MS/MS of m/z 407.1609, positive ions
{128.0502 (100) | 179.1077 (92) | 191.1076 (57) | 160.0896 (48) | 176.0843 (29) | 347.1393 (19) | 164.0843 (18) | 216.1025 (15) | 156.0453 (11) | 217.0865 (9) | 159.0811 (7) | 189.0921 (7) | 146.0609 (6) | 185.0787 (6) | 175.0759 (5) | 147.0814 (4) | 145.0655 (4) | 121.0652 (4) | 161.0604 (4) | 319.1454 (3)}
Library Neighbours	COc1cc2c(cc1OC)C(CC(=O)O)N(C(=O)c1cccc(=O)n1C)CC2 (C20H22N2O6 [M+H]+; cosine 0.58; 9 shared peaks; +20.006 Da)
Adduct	[M+H]+
Candidate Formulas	C24H26N2S2 (-0.3 ppm), C23H22N2O5 (+1.9 ppm), C13H20F2N8O5 (+2.8 ppm), C13H32ClN4O4PS (-8.4 ppm); 162 CHNOPSFCl formulas within 10 ppm
Formula	C23H22N2O5
Fragments	191.1076 C12H15O2+, 179.1077 C11H15O2+, 128.0502 C9H6N+
Smiles	COc1cc2c(cc1OC)C(CC(=O)O)N(C(=O)c1ccc3ccccc3n1)CC2
Instrument	Bruker timsTOF Pro 2
Collision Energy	40 eV
Ccs	197.8
